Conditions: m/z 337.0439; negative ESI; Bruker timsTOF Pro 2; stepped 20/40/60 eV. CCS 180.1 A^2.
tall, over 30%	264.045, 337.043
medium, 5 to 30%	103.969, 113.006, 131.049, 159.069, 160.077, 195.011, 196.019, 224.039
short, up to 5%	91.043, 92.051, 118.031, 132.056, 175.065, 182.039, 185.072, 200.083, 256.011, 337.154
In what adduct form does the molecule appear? [M-H]-. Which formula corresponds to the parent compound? C13H14N4O3S2. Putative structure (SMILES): Cc1nnc(NS(=O)(=O)c2ccc(NC(=O)C3CC3)cc2)s1.
